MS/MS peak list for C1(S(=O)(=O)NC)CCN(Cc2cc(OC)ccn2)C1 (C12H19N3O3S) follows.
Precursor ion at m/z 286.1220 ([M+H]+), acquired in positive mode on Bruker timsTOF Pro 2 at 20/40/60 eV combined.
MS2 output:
- big peaks, >30%: 286.123 [C12H20N3O3S+]
- mid-size peaks, 5-30%: 82.066 [C5H8N+] 110.061 [C6H8NO+] 122.061 [C7H8NO+] 123.069 [C7H9NO+] 151.088 [C8H11N2O+] 191.119 [C11H15N2O+]
- small peaks, <5%: 177.070 [C6H13N2O2S+]
CCS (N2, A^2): 158.4
